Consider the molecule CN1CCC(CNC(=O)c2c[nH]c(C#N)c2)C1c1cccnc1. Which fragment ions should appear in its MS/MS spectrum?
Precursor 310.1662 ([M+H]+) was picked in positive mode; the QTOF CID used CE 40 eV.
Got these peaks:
80.0499 150
96.0813 515
117.0577 91
118.0653 84
119.0246 1000
120.0813 644
130.0656 112
132.0814 236
144.0810 151
161.1077 264
163.1234 108
175.1236 65
Collision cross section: 181.4
